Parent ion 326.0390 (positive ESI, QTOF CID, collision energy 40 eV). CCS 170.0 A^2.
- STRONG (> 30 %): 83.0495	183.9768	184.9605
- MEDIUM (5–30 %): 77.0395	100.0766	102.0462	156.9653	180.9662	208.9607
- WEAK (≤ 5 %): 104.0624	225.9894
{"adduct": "[M+H]+", "formula": "C14H16BrNO3", "smiles": "CC1CC1C(=O)NC(CC(=O)O)c1cccc(Br)c1"}
